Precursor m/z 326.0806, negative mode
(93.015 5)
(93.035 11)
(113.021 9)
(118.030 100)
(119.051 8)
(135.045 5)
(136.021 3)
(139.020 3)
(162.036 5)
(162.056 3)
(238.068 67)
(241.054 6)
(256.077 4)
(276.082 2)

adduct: [M-H]-
neutral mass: 327.0882
candidate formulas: C16H13F4NO2 (-1.1 ppm), C11H19FNO7P (-1.3 ppm), C10H18ClF4NO4 (+5.6 ppm), C8H12F3N7O4 (-7.4 ppm); 68 CHNOPSFCl formulas within 10 ppm
formula: C16H13F4NO2
fragments: 241.054 C14H8FNO2-; 238.068 C15H9FNO-; 118.030 C7H4NO-; 113.021 C6H3F2-; 93.035 C6H5O-
smiles: CC(NC(=O)c1ccccc1OC(F)F)c1ccc(F)cc1F
name: 2-(difluoromethoxy)-N-[1-(2,4-difluorophenyl)ethyl]benzamide
instrument: Bruker timsTOF Pro 2
collision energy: 40 eV
ccs: 168.6
